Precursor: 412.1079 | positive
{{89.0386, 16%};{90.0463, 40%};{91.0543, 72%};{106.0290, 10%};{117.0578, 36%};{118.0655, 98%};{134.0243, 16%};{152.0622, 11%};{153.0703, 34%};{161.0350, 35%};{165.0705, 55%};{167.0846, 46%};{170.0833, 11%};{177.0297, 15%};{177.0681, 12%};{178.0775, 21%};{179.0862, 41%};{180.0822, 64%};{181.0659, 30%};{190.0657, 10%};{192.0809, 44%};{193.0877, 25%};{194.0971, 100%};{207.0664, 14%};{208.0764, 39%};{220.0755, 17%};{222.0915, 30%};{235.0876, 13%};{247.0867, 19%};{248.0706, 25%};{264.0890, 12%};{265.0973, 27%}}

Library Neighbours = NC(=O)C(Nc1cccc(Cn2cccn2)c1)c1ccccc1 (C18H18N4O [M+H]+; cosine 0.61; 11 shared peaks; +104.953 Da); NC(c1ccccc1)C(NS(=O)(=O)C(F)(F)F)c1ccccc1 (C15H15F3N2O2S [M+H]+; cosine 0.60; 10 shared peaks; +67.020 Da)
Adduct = [M+H]+
Formula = C19H17N5O4S
Precursor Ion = C19H18N5O4S+
Fragments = 118.0655 C8H8N+; 91.0543 C7H7+; 90.0463 C7H6+
Groups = sulfonamide, benzene ring, imidazole, pyrimidine
Smiles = O=S(=O)(NCc1cccc(Cn2ccnc2)c1)c1ccc2[nH]c(=O)[nH]c(=O)c2c1
Instrument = Bruker timsTOF Pro 2
Collision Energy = 60 eV
Ccs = 188.6
